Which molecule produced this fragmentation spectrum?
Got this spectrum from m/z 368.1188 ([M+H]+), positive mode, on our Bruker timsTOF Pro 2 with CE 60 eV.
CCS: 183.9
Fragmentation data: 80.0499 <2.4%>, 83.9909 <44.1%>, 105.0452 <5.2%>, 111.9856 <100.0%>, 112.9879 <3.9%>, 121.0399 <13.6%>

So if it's [M+H]+, the molecule itself is 368.1188 - 1.0073 = 367.1115 Da.
Mass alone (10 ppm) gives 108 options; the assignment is C18H17N5O2S, error +3.3 ppm, RDBE 13.
What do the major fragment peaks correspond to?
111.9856 C4H2NOS+, loss of C14H16N4O
105.0452 C6H5N2+, loss of C12H13N3O2S
83.9909 C3H2NS+, loss of C15H16N4O2
Each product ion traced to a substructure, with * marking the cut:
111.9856 *C(=O)c1ccsn1
83.9909 *c1ccsn1
Compound: C(=O)(c1ccsn1)N1CC2CCCC2(c2nc(-c3cccnc3)no2)C1; Formula: C18H17N5O2S
